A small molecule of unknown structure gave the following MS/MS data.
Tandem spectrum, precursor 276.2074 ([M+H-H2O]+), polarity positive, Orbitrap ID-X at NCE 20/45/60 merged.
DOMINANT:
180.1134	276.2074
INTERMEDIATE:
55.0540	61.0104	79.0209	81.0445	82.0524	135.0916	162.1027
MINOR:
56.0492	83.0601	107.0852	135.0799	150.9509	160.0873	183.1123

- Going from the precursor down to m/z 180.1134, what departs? C7H12
- What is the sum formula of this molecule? C16H27N3O2
- double_bond_equivalents: 5
- Compound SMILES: CC1CCC(n2cnc(CC(CCCN)C(=O)O)c2)CC1
